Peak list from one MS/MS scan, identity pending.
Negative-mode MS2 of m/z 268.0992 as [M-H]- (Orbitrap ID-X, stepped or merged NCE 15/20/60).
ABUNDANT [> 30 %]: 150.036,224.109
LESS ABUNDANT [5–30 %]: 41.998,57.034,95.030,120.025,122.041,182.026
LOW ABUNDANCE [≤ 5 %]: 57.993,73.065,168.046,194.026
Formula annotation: C13H16FNO4. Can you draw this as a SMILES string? CC(C)(C)OC(=O)NC(C(=O)O)c1cccc(F)c1.
